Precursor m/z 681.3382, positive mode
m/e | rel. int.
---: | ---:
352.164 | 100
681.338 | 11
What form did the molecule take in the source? [2M+Na]+
Anyone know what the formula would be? C18H23N3O3
Fragment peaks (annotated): 352.164 C18H23N3NaO3+
Instrument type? Bruker timsTOF Pro 2
CE: 20 eV
CCS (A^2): 273.8
